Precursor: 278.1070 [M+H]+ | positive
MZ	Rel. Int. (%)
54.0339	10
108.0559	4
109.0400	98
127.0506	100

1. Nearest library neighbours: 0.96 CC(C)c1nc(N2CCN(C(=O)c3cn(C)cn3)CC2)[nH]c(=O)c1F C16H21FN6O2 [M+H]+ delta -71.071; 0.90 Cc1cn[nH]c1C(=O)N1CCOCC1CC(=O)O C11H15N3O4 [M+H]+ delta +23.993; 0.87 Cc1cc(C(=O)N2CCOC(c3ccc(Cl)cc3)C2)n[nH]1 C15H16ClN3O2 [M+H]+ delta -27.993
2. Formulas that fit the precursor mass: C12H15N5OS (0.0 ppm), C6H14F3N5O4 (-0.2 ppm), C12H21ClNO2P (-0.4 ppm), C6H18Cl2FN7 (+4.5 ppm), C11H19NO5S (+4.8 ppm); 13 CHNOPSFCl formulas within 5 ppm
3. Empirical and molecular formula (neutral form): C12H15N5OS
4. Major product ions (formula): 109.0400 C5H5N2O+, 108.0559 C5H6N3+, 54.0339 C3H4N+
5. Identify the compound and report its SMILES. Cn1ccc(C(=O)N2CCN(c3nccs3)CC2)n1
6. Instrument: Orbitrap ID-X
7. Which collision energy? NCE 60
